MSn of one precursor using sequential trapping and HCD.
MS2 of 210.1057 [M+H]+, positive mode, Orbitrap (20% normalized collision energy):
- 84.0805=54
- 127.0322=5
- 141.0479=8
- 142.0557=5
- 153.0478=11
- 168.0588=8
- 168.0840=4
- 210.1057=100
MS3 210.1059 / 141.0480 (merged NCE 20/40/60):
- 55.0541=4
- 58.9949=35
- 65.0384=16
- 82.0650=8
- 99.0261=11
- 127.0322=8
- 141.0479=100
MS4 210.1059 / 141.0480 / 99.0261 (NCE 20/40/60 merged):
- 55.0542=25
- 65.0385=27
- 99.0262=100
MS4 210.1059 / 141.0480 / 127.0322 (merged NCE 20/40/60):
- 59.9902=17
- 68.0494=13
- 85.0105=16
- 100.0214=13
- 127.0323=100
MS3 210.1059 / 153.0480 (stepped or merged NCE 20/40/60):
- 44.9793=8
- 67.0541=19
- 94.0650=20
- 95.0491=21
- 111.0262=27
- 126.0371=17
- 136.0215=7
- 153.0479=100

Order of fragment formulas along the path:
C10H16N3S+, minus C4H7N gives C6H9N2S+, minus CH2N2 gives C5H7S+
C10H16N3S+, minus C4H7N gives C6H9N2S+, minus CH2 gives C5H7N2S+
C10H16N3S+, minus C3H7N gives C7H9N2S+
FORMULA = C10H15N3S
CLASS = Azepines
NAME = Talipexole
SMILES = C=CCN1CCc2nc(N)sc2CC1
